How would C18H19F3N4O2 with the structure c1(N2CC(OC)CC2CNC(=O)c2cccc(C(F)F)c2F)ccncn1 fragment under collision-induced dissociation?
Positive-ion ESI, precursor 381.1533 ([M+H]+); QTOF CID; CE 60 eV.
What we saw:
#M/Z, Abund
173.022, 1.00
160.088, 0.25
152.082, 0.07
146.072, 0.17
145.027, 0.25
137.059, 0.22
134.073, 0.06
133.077, 0.07
120.057, 0.44
108.057, 0.18
82.066, 0.06
80.038, 0.06
CCS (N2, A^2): 185.2
